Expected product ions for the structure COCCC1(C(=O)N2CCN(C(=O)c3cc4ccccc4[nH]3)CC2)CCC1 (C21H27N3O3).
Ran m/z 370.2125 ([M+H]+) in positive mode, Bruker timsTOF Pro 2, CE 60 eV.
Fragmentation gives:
77.0390 13 C6H5+
79.0549 76 C6H7+
81.0705 100 C6H9+
83.0865 3 C6H11+
89.0390 8 C7H5+
116.0500 12 C8H6N+
144.0447 29 C9H6NO+
167.1185 13 C9H15N2O+
169.0759 2 C11H9N2+
170.0611 3 C11H8NO+
195.1497 3 C11H19N2O+
213.1030 3 C13H13N2O+
Ion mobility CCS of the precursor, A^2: 190.5
